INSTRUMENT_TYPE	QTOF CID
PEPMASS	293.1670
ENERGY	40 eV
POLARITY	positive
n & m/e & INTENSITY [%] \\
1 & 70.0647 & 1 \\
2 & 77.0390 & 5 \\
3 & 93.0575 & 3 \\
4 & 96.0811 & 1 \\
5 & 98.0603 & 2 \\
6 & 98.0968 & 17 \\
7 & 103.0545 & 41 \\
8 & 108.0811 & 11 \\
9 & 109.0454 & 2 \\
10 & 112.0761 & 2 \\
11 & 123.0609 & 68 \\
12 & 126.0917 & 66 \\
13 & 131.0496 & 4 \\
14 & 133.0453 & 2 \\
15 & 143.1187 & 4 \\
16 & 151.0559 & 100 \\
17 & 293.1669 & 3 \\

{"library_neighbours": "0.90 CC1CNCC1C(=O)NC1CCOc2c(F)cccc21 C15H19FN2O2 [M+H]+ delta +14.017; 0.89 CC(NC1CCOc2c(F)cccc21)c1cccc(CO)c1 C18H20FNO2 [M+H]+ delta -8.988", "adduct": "[M+H]+", "neutral_mass": "292.1587", "candidate_formulas": "C15H26ClFO2 (-2.8 ppm), C16H21FN2O2 (+3.5 ppm), C19H20N2O (+7.4 ppm), C11H24N4O3S (+9.6 ppm); 17 CHNOPSFCl formulas within 10 ppm", "formula": "C16H21FN2O2", "precursor_ion": "C16H22FN2O2+", "fragments": "151.0559 C9H8FO+, 126.0917 C7H12NO+, 123.0609 C8H8F+, 103.0545 C8H7+, 98.0968 C6H12N+", "name": "N-(8-fluoro-3,4-dihydro-2H-1-benzopyran-4-yl)-1-methylpiperidine-4-carboxamide", "smiles": "c1cc(F)c2c(c1)C(NC(=O)C1CCN(C)CC1)CCO2"}
